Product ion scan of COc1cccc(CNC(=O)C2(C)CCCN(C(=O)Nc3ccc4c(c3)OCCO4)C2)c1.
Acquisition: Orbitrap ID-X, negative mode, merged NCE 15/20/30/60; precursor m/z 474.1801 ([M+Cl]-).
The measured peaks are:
474.1803 : 100; 261.1605 : 78 "C15H21N2O2-"; 438.2027 : 45 "C24H28N3O5-"; 192.1033 : 17 "C11H14NO2-"
